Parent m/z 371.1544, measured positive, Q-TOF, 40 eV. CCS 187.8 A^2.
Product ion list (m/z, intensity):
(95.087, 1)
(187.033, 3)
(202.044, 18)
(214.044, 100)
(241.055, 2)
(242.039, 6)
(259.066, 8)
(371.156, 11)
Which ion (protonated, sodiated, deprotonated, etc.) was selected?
[M+H]+
Assigned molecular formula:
C19H22N4O2S
Proposed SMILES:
CC(NC(=O)Cn1c(-c2cscn2)nc2ccccc21)C1CCOCC1
